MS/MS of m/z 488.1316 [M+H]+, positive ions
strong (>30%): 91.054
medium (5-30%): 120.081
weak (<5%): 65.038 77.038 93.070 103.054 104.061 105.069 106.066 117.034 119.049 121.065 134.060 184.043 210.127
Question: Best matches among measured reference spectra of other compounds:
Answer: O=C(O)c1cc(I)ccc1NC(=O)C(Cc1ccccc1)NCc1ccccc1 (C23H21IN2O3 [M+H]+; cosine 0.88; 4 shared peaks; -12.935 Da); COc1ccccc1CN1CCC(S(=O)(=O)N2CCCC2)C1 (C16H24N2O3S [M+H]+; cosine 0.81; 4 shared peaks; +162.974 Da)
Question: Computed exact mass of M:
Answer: 487.1236
Question: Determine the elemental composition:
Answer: C23H25N3O5S2
Question: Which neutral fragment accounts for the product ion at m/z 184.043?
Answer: C15H16N2O3S
Question: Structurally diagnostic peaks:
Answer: 91.054 = benzyl/tropylium
Question: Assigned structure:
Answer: Cc1ccc(S(=O)(=O)NCc2ccccc2)cc1C(=O)NC(C)c1ccc(S(N)(=O)=O)cc1
Question: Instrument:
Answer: Bruker timsTOF Pro 2
Question: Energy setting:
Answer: 60 eV
Question: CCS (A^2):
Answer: 212.0
